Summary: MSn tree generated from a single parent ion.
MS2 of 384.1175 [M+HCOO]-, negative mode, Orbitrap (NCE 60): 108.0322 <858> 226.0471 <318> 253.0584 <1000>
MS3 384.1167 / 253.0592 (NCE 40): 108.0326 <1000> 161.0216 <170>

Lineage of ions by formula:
C17H17F3N3O4-, minus C5H9NO3 gives C12H8F3N2O-
formula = C16H16F3N3O2
smiles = CC(N)CC(=O)Nc1ccc(Oc2ccc(C(F)(F)F)cc2)nc1
